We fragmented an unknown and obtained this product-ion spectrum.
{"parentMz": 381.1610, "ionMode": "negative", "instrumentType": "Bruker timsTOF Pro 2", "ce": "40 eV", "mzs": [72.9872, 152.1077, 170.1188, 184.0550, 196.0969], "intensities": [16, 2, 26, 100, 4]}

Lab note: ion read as [M-H]-, so M = 381.1610 + 1.0073 = 382.1683 Da.
formula_candidates=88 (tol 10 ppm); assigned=C17H26N4O4S; error=+2.1 ppm; rdbe=7
Going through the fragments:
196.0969 C10H14NO3-, loss of C7H11N3OS
184.0550 C7H10N3OS-, loss of C10H15NO3
170.1188 C9H16NO2-, loss of C8H9N3O2S
Product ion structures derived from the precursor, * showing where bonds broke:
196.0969 *C(=O)NC(C)C1CC(C(=O)O)C1(C)C
184.0550 *Nc1nnc(C2CCOCC2)s1
170.1188 *NC(C)C1CC(C(=O)O)C1(C)C
The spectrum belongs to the C17H26N4O4S compound CC(NC(=O)Nc1nnc(C2CCOCC2)s1)C1CC(C(=O)O)C1(C)C.
